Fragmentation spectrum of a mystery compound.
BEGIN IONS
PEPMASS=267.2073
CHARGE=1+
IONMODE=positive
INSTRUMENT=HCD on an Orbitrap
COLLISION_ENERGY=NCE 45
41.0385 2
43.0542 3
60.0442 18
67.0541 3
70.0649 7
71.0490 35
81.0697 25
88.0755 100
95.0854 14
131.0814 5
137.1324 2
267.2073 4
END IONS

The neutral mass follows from [M+H]+ as 267.2073 - 1.0073 = 266.2000 Da.
Of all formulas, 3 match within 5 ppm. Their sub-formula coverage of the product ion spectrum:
C8H26N8S -0.3 ppm, 6%
C12H27FN2O3 -2.1 ppm, 57%
C15H26N2O2 +2.2 ppm, 100%
C15H26N2O2 is favoured by the fragmentation data (+2.2 ppm; RDBE 4).
Product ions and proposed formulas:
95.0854 C7H11+, loss of C8H16N2O2
88.0755 C4H10NO+, loss of C11H17NO
81.0697 C6H9+, loss of C9H18N2O2
71.0490 C4H7O+, loss of C11H20N2O
60.0442 C2H6NO+, loss of C13H21NO
Fragment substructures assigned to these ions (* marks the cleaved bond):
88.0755 *NC1CCOC1
81.0697 *C1CCCCC1*
71.0490 *C1CCOC1
The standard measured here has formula C15H26N2O2 and structure O=C(NC1CCOC1)NC1CCC2CCCCC2C1.
